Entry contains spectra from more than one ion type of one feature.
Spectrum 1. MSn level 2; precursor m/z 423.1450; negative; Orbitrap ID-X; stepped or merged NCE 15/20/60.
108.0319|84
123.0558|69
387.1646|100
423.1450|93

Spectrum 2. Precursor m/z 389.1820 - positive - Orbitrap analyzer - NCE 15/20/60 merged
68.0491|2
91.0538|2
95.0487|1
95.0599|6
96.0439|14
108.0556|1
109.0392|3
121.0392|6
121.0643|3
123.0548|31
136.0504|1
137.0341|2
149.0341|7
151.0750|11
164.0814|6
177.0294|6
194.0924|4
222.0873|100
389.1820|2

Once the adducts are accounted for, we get 388.1756 from 423.1450 as [M+Cl]-, 388.1747 from 389.1820 as [M+H]+.
Formula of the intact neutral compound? C19H24N4O5
What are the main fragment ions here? from the [M+H]+ precursor, 222.0873 C10H12N3O3+; 151.0750 C9H11O2+; 149.0341 C7H5N2O2+; 123.0548 C6H7N2O+; 96.0439 C5H6NO+
Structure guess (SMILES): CCNC(=O)Nc1ccc(OCC(=O)NCc2cc(OC)cc(OC)c2)nc1
Give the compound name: N-[(3,5-DIMETHOXYPHENYL)METHYL]-2-({5-[(ETHYLCARBAMOYL)AMINO]PYRIDIN-2-YL}OXY)ACETAMIDE
